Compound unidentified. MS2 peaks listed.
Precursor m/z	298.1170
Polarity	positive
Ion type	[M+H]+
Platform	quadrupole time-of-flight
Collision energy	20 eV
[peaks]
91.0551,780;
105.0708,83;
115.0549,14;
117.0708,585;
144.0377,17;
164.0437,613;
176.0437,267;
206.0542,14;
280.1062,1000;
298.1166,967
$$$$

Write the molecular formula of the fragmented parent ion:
C14H15F3N3O+
Major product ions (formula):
280.1062 C14H13F3N3+; 176.0437 C6H5F3N3+; 164.0437 C5H5F3N3+
Which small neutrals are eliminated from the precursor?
H2O (water) to 280.1062
Elemental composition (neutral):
C14H14F3N3O
Tentative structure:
OCC(Cc1ccccc1)Nc1nccc(C(F)(F)F)n1
